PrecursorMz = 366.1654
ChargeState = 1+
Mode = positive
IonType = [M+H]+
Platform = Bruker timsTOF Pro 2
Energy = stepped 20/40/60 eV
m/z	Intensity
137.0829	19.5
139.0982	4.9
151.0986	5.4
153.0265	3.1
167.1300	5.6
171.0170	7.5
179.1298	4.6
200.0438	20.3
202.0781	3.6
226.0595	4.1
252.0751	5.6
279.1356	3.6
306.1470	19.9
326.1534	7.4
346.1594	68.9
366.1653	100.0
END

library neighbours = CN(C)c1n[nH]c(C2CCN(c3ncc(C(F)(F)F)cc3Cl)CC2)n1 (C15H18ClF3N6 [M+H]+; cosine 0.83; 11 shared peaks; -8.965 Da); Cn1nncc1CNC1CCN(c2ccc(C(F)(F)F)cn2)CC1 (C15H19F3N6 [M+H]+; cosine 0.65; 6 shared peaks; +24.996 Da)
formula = C16H18F3N7
fragments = 346.1594 C16H18F2N7+, 306.1470 C16H16N7+, 200.0438 C8H5F3N3+
name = 6-{4-[3-(dimethylamino)-1H-1,2,4-triazol-5-yl]piperidin-1-yl}-3-(trifluoromethyl)pyridine-2-carbonitrile
smiles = [nH]1nc(N(C)C)nc1C1CCN(c2ccc(C(F)(F)F)c(C#N)n2)CC1
